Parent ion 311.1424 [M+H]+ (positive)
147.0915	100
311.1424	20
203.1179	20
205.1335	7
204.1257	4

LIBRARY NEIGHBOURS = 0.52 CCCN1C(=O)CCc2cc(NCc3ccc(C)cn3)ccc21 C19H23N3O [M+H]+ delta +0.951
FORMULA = C15H22N2O3S
SMILES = CCC(=O)N1CCCc2cc(NS(=O)(=O)C(C)C)ccc21
INSTRUMENT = Orbitrap ID-X
COLLISION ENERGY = NCE 30
